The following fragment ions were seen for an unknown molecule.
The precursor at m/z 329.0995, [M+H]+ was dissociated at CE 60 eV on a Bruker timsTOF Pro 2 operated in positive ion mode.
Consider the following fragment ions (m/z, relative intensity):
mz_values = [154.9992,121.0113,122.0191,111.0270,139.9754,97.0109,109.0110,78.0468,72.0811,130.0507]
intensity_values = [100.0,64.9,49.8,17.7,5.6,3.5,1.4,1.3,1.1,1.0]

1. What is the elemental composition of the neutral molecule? C14H20N2O3S2
2. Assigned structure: CN(C)CCN(CC(=O)O)C(=O)C1SCCc2sccc21
